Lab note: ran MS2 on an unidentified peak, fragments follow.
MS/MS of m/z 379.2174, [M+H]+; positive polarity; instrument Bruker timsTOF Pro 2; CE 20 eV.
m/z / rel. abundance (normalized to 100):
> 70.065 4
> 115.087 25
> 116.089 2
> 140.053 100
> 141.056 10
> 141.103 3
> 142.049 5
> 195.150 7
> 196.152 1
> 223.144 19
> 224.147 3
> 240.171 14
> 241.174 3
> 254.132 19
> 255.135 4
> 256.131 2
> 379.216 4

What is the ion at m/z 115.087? C5H11N2O+. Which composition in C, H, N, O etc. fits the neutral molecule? C19H30N4O2S. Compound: N1-cyclohexyl-N2-[1-(2,4-dimethyl-1,3-thiazol-5-yl)ethyl]pyrrolidine-1,2-dicarboxamide. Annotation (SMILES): Cc1nc(C)c(C(C)NC(=O)C2CCCN2C(=O)NC2CCCCC2)s1.
